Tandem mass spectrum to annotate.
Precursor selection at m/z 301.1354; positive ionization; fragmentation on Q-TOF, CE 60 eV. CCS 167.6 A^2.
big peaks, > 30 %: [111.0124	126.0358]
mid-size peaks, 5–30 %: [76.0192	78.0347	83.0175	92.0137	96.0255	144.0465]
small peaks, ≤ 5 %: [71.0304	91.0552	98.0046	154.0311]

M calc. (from [M+H]+): 301.1354 - 1.0073 = 300.1281 Da
Of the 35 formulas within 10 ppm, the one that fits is C17H17FN2O2 (+2.4 ppm, RDBE 10).
Annotated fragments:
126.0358 C6H5FNO+, loss of C11H13NO
111.0124 C5H2FNO+, loss of C12H16NO
96.0255 C5H3FN+, loss of C12H15NO2
83.0175 C4H2FN+, loss of C13H16NO2
With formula C17H17FN2O2, the structure that explains the spectrum is COc1cnc(C(=O)N2CCC(c3ccccc3)C2)c(F)c1.
